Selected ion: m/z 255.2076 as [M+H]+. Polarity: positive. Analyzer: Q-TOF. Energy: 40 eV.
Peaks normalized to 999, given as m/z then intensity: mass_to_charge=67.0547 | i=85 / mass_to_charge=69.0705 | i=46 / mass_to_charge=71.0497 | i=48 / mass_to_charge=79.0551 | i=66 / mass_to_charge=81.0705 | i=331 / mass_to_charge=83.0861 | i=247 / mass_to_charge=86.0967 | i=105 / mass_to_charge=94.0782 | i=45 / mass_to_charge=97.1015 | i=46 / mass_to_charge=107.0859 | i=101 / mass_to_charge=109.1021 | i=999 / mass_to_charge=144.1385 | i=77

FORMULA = C14H26N2O2
SMILES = CC(C)C1OCCC1CNC(=O)NCC1CC1C
